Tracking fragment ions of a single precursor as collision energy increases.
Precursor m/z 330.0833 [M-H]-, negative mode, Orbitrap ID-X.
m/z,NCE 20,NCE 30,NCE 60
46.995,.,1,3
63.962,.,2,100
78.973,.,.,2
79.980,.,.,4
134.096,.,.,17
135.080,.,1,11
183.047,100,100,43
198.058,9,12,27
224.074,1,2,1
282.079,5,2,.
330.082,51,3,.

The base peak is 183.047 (C9H11O2S-) when the collision energy is low and 63.962 (O2S-) when it is high.
FRAGMENTS	198.058 C9H12NO2S-, 183.047 C9H11O2S-, 63.962 O2S-
FORMULA	C14H21NO4S2
CLASS	Amino acids, peptides, and analogues
SMILES	CSCCC(NS(=O)(=O)c1ccc(C(C)C)cc1)C(=O)O
